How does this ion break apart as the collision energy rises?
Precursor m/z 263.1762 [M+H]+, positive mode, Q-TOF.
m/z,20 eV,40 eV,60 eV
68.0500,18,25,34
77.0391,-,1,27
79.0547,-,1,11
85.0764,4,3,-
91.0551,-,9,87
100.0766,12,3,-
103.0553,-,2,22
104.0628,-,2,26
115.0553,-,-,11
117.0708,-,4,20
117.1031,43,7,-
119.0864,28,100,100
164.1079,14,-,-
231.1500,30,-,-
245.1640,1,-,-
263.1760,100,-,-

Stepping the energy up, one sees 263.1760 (C15H23N2O2+) lose its lead to 119.0864 (C9H11+).
Neutral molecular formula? C15H22N2O2. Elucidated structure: COC1CNCC1NC(=O)Cc1cc(C)ccc1C.
